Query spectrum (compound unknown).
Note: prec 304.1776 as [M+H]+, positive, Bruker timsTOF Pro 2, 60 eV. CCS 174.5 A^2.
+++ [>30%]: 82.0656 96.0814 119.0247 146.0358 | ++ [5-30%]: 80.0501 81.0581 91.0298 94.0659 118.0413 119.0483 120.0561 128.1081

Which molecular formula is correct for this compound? C15H21N5O2. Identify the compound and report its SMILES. COC1CC(CN(C)C(=O)c2ccc3nncn3c2)N(C)C1.
